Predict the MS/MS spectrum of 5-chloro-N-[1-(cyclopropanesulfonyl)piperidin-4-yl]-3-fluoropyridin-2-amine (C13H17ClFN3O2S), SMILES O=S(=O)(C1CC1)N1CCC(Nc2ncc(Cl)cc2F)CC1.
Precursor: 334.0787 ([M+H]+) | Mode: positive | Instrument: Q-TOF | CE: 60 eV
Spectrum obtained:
Dominant (> 30 %): 68.0499 [C4H6N+]	82.0656 [C5H8N+]	84.0812 [C5H10N+]	105.0009 [C3H5O2S+]	112.0433	147.0120 [C5H5ClFN2+]
Intermediate (5–30 %): 80.0502	84.0251	85.0323	96.0811	108.0808	111.0360 [C5H4FN2+]	129.9857 [C5H2ClFN+]	134.0274 [C4H8NO2S+]
Minor (≤ 5 %): 67.0415 [C4H5N+]	70.0663 [C4H8N+]	99.9955	122.0960	124.1122	159.0133 [C6H5ClFN2+]
